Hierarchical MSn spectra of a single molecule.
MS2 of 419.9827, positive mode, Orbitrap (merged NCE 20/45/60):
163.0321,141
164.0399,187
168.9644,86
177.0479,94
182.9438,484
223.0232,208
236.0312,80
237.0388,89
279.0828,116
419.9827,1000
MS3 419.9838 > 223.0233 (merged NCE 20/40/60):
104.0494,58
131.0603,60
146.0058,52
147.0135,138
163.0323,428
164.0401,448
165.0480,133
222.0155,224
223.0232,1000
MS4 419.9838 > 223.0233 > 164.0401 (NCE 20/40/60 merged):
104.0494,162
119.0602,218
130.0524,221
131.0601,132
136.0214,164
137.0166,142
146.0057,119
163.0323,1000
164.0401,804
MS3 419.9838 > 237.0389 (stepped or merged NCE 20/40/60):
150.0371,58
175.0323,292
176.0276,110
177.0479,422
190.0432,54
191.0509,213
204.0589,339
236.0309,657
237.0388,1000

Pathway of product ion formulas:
C17H15BrN3OS2+ -(C8H6BrO)-> C9H9N3S2+ -(CHNS)-> C8H8N2S+
C17H15BrN3OS2+ -(C7H4BrO)-> C10H11N3S2+
1. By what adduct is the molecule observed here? [M+H]+
2. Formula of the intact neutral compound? C17H14BrN3OS2
3. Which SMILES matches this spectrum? Nc1nc(SCC(=O)c2ccc(Br)cc2)nc2sc3c(c12)CCC3
